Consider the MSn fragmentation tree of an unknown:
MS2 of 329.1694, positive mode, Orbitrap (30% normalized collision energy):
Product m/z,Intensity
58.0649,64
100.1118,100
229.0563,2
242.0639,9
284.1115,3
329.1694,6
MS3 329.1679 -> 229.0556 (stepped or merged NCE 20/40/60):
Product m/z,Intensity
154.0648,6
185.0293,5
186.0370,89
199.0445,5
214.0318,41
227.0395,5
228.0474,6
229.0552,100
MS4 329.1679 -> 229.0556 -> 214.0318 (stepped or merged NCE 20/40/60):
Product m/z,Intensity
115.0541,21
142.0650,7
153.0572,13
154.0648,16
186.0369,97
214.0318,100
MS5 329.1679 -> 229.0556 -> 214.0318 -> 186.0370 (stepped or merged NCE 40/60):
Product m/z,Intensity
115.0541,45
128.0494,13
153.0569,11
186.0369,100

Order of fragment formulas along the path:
C19H25N2OS+ -(C6H14N)-> C13H11NOS+ -(CH3)-> C12H8NOS+ -(CO)-> C11H8NS+
ADDUCT: [M+H]+
FORMULA: C19H24N2OS
CLASS: Organoheterocyclic compounds > Benzothiazines > Phenothiazines
SMILES: COc1ccc2c(c1)N(CC(C)CN(C)C)c1ccccc1S2
NAME: Levomepromazine
